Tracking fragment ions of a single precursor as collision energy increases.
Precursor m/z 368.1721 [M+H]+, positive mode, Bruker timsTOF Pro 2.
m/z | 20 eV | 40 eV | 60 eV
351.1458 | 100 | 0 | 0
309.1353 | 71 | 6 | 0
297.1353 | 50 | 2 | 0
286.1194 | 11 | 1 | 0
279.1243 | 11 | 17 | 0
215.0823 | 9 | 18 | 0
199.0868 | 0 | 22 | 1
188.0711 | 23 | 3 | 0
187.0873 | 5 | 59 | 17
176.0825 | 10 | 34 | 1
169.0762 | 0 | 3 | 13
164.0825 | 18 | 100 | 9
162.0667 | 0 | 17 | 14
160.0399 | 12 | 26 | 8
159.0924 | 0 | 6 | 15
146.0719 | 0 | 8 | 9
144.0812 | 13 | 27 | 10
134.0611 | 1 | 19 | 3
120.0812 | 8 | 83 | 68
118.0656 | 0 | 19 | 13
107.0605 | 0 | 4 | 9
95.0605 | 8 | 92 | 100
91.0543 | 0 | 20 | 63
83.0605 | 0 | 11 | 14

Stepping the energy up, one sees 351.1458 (C19H19N4O3+) lose its lead to 95.0605 (C5H7N2+).
Note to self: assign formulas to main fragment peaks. 351.1458 C19H19N4O3+; 309.1353 C17H17N4O2+; 297.1353 C16H17N4O2+; 286.1194 C15H16N3O3+; 279.1243 C16H15N4O+; 215.0823 C12H11N2O2+; 199.0868 C12H11N2O+; 188.0711 C11H10NO2+. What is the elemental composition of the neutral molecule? C19H21N5O3. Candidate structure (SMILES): Cc1cccc(N(CCC(N)=O)C(=O)c2cc(Cn3cc(C)cn3)on2)c1.
